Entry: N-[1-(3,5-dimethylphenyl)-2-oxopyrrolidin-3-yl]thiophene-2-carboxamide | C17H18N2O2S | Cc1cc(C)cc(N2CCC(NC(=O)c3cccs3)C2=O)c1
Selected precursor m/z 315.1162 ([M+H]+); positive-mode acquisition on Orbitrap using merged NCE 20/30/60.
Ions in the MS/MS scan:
         m/e    Abundance
    110.9896         1000
    134.0962           36
    146.0598           45
    160.1119           48
    188.1069          550
    269.1108           43
    297.1056          176
    315.1161          298
